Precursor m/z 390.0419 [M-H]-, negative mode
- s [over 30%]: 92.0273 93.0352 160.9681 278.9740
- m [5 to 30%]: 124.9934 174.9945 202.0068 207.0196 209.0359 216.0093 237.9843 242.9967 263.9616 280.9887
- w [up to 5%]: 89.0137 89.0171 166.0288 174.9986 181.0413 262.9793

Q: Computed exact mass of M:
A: 391.0490
Q: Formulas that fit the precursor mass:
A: C18H15Cl2N3O3 (+0.3 ppm), C12H13N3O12 (-1.9 ppm), C17H6FN7O4 (+6.8 ppm), C14H10F5N5OS (-8.8 ppm), C12H21Cl2FN3O2PS (+9.9 ppm); 192 CHNOPSFCl formulas within 10 ppm
Q: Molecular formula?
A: C18H15Cl2N3O3
Q: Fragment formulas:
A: 278.9740 C12H5Cl2N2O2-, 160.9681 C5H3Cl2N2-, 93.0352 C6H5O-
Q: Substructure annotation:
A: amide; benzene ring; pyridine; aryl chloride
Q: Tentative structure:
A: Cc1noc(C)c1COc1cccc(C(=O)Nc2cc(Cl)c(Cl)cn2)c1
Q: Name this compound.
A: N-(4,5-dichloropyridin-2-yl)-3-[(3,5-dimethyl-1,2-oxazol-4-yl)methoxy]benzamide
Q: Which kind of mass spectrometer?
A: Bruker timsTOF Pro 2
Q: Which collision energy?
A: 60 eV
Q: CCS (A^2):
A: 191.1
